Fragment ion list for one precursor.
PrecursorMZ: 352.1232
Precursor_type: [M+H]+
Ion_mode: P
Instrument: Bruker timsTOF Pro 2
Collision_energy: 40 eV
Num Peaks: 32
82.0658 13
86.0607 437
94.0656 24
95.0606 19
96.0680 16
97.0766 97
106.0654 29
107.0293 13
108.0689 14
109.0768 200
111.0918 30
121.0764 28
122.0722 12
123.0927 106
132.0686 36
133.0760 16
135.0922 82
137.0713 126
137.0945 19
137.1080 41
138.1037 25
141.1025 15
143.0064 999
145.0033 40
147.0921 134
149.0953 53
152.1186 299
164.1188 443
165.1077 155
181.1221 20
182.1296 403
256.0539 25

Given [M+H]+, one obtains M = 352.1232 - 1.0073 = 351.1159 Da.
Taking C17H19ClFN3O2 from the 78 candidates at 10 ppm (+2.7 ppm error, RDBE 9).
My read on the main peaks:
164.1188 C9H14N3+, loss of C8H6ClFO2
152.1186 C8H14N3+, loss of C9H6ClFO2
147.0921 C9H11N2+, loss of C8H9ClFNO2
143.0064 C7H5ClF+, loss of C10H15N3O2
86.0607 C4H8NO+, loss of C13H12ClFN2O
The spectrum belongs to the C17H19ClFN3O2 compound Cc1nn(C)cc1C1OCCC1NC(=O)Cc1cccc(Cl)c1F.
